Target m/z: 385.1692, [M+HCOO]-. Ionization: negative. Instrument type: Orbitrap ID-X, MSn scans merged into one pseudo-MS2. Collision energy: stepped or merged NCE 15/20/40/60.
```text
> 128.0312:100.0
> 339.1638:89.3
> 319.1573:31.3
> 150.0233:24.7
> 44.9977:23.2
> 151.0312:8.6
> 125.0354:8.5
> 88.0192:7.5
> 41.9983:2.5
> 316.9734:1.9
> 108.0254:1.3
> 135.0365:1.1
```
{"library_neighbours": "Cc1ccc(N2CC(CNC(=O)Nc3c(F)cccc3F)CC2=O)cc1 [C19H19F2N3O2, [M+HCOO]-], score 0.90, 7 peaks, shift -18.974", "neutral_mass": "340.1711", "formula": "C16H22F2N4O2", "diagnostic_ions": "41.9983 = cyanate", "rdbe": "7", "smiles": "CN(C)C(=O)N1CCC(CNC(=O)Nc2c(F)cccc2F)CC1"}
